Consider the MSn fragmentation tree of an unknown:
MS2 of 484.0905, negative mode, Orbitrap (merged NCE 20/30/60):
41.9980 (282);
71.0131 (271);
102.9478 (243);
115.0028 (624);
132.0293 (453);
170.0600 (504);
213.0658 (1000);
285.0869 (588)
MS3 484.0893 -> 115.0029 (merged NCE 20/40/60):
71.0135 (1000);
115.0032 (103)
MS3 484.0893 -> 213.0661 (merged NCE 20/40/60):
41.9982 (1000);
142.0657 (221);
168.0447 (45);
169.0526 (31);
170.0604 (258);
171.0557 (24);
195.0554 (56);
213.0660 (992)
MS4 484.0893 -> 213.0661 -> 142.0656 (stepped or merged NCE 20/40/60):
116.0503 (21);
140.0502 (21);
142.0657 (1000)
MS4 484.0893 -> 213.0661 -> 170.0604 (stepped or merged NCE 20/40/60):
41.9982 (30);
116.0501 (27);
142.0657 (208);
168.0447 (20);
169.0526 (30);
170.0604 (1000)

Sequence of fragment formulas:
C23H19ClN3O7- -(C19H16ClN3O3)-> C4H3O4-
C23H19ClN3O7- -(C11H10ClNO5)-> C12H9N2O2- -(C2HNO2)-> C10H8N-
C23H19ClN3O7- -(C11H10ClNO5)-> C12H9N2O2- -(CHNO)-> C11H8NO-
{"adduct": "[M-H]-", "formula": "C23H20ClN3O7", "smiles": "O=C(O)CC(NC(=O)C(Cc1cc(=O)[nH]c2ccccc12)NC(=O)c1ccc(Cl)cc1)C(=O)O"}
